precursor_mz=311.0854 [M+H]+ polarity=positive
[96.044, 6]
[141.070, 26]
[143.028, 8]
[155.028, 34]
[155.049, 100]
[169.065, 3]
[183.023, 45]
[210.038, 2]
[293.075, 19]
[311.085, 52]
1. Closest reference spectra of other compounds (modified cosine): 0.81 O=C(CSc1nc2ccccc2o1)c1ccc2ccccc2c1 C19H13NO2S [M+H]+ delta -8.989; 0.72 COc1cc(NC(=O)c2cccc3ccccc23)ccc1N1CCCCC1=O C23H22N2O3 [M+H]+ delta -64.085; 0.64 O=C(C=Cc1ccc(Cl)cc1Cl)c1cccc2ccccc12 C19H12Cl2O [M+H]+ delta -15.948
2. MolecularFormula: C17H14N2O2S
3. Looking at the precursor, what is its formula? C17H15N2O2S+
4. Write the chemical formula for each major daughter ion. 293.075 C17H13N2OS+; 183.023 C7H7N2O2S+; 155.049 C11H7O+; 155.028 C6H7N2OS+; 143.028 C5H7N2OS+; 141.070 C11H9+
5. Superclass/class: Benzenoids > Naphthalenes
6. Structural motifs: ketone, thioether, benzene ring, pyrimidine
7. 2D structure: Cc1cc(=O)nc(SCC(=O)c2cccc3ccccc23)[nH]1
8. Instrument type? Orbitrap ID-X
9. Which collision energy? 20% (normalized)
